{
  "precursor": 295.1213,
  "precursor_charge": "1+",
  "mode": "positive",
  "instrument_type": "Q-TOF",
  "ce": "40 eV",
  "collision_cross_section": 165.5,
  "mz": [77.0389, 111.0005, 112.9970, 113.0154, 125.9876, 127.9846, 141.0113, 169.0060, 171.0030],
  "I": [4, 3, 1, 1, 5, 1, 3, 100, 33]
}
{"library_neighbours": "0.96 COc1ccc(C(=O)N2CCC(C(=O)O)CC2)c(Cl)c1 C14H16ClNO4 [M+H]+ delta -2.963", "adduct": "[M+H]+", "formula": "C15H19ClN2O2", "fragments": "169.0060 C8H6ClO2+, 125.9876 C6H3ClO+, 111.0005 C6H4Cl+, 77.0389 C6H5+", "diagnostic_ions": "77.0389 = phenyl", "rdbe": "7", "groups": "amide; methoxy; secondary amine; benzene ring; pyrrolidine; aryl chloride", "smiles": "COc1ccc(C(=O)N2CC3CNCC3(C)C2)c(Cl)c1"}
